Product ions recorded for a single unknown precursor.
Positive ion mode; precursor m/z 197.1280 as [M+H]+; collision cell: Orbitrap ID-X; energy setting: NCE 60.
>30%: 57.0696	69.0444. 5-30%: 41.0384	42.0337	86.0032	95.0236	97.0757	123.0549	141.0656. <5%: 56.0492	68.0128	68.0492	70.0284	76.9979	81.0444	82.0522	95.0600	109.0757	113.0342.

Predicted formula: C10H16N2O2
Connectivity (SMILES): CCc1c(C(=O)O)cnn1C(C)(C)C
